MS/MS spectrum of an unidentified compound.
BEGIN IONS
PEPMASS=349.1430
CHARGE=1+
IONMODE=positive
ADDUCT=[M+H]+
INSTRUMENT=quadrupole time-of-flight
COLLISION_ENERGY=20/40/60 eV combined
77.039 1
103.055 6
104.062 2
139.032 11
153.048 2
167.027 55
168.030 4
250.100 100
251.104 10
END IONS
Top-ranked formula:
C17H21ClN4O2
Identify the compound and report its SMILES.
Clc1cc(C)c(C)cc1C(=O)N1CCCC1Cn1cc(CO)nn1
What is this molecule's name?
(1-{[(2S)-1-(2-chloro-4,5-dimethylbenzoyl)pyrrolidin-2-yl]methyl}-1H-1,2,3-triazol-4-yl)methanol
